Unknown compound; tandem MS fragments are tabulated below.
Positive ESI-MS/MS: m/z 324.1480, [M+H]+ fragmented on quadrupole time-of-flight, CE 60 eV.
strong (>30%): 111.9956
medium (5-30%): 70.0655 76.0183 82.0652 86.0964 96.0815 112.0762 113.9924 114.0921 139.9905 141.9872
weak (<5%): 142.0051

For [M+H]+ the neutral molecule weighs 324.1480 - 1.0073 = 323.1407.
Mass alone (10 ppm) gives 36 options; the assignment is C16H22ClN3O2, error +2.1 ppm, RDBE 7.
Product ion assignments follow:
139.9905 C6H3ClNO+, loss of C10H20N2O
114.0921 C6H12NO+, loss of C10H11ClN2O
112.0762 C6H10NO+, loss of C10H13ClN2O
111.9956 C5H3ClN+, loss of C11H20N2O2
96.0815 C6H10N+, loss of C10H13ClN2O2
86.0964 C5H12N+, loss of C11H11ClN2O2
82.0652 C5H8N+, loss of C11H15ClN2O2
76.0183 C5H2N+, loss of C11H21ClN2O2
70.0655 C4H8N+, loss of C12H15ClN2O2
Annotated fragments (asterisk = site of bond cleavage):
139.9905 *C(=O)c1cncc(Cl)c1
114.0921 *CC1CN(C)CCO1
112.0762 *CC1CN(C)CCO1
111.9956 *c1cncc(Cl)c1
This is 5-chloro-N-(cyclopropylmethyl)-N-[(4-methylmorpholin-2-yl)methyl]pyridine-3-carboxamide (C16H22ClN3O2): CN1CCOC(CN(CC2CC2)C(=O)c2cncc(Cl)c2)C1
